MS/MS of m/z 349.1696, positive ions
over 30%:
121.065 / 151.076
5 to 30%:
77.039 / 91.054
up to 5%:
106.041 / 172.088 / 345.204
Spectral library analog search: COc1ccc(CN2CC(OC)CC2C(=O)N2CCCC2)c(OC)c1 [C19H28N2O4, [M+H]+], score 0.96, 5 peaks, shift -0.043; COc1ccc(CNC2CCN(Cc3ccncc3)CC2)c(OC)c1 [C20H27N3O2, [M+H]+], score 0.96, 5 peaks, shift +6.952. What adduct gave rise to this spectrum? [M+H]+. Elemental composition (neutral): C17H24N4O2S. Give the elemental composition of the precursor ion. C17H25N4O2S+. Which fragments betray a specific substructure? 121.065 = methoxybenzyl, 91.054 = benzyl/tropylium, 77.039 = phenyl. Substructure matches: methoxy; tertiary amine; benzene ring. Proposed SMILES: COc1ccc(CN2CCCN(c3nc(C)ns3)CC2)c(OC)c1. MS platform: Bruker timsTOF Pro 2. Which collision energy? stepped 20/40/60 eV. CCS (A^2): 175.9.
